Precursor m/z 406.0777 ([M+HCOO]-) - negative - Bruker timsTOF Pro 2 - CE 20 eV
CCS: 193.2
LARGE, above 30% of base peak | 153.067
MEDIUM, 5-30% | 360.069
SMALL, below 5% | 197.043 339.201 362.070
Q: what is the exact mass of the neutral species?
361.0805
Candidate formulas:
C8H12ClF4N9O (+1.5 ppm), C15H15ClF3N3O2 (-2.7 ppm), C17H16ClN3O4 (-9.5 ppm); 114 CHNOPSFCl formulas within 10 ppm
Q: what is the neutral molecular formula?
C15H15ClF3N3O2
Connectivity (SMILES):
FC(F)(F)c1cc(Cl)cc(NCc2noc(C3CCOCC3)n2)c1
Identify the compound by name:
3-chloro-N-{[5-(oxan-4-yl)-1,2,4-oxadiazol-3-yl]methyl}-5-(trifluoromethyl)aniline
